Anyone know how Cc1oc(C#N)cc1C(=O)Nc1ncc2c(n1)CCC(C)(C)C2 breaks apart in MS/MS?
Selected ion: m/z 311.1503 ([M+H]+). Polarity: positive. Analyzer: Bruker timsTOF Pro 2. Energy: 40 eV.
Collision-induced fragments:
m=91.0549 i=0.02; m=105.0452 i=0.03 = C6H5N2+; m=107.0857 i=0.11; m=119.0856 i=0.04; m=134.0240 i=1.00 = C7H4NO2+; m=146.0842 i=0.07 = C9H10N2+; m=161.1078 i=0.44 = C10H13N2+; m=178.1342 i=0.28 = C10H16N3+; m=179.1185 i=0.18; m=204.1140 i=0.11 = C11H14N3O+; m=293.1399 i=0.05 = C17H17N4O+; m=311.1505 i=0.11 = C17H19N4O2+
